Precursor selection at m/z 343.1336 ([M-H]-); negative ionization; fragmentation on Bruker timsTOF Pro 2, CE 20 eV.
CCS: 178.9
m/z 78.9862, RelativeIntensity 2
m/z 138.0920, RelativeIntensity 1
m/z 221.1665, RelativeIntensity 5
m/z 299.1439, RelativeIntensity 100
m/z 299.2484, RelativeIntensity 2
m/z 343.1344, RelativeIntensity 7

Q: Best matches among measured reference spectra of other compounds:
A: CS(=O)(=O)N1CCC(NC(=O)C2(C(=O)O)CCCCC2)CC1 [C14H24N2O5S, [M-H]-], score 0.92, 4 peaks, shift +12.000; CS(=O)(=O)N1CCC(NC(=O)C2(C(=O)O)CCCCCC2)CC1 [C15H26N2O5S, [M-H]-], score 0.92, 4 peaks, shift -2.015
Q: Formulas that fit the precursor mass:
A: C15H24N2O5S (+0.8 ppm), C13H26F2N2O2S2 (+1.5 ppm), C10H25ClN6O3S (+3.3 ppm), C13H21FN6O2S (-6.4 ppm), C14H27F2O3PS (+6.4 ppm); 70 CHNOPSFCl formulas within 10 ppm
Q: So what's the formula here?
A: C15H24N2O5S
Q: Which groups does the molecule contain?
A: carboxylic acid, amide, sulfonamide, pyrrolidine
Q: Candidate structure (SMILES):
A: C1(C(=O)O)(C(=O)NCC2CCN(S(C)(=O)=O)C2)CC2(CCC2)C1
